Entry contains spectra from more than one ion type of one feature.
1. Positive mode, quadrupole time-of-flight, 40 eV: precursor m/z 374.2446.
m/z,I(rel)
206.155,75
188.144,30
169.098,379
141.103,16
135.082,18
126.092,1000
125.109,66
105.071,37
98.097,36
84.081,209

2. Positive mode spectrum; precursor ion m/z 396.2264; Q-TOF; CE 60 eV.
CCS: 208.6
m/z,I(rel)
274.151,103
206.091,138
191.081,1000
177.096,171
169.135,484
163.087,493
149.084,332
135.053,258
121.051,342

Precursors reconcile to 373.2373 from 374.2446 as [M+H]+; 373.2372 from 396.2264 as [M+Na]+.
Top-ranked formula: C21H31N3O3
Assign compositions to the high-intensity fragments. from the [M+Na]+ precursor, 191.081 C10H11N2O2+; 169.135 C9H17N2O+; 163.087 C9H11N2O+; 149.084 C9H11NO+; 121.051 C5H8NNaO+
Give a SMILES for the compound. O=C1CCCN1CC(C)NC(=O)N1CCC(Oc2c(C)cccc2C)CC1
